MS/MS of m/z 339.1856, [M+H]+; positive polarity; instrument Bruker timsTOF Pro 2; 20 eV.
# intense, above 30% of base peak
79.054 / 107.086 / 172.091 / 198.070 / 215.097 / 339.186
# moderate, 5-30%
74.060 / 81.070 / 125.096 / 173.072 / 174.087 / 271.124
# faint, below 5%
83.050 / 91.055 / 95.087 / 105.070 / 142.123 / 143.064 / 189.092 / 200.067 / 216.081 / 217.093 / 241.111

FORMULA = C16H26N4O2S
SMILES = C1COC(C2CC2)CC1NC(=O)NCc1nnc(C(C)(C)C)s1
NAME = 3-[(5-tert-butyl-1,3,4-thiadiazol-2-yl)methyl]-1-(2-cyclopropyloxan-4-yl)urea
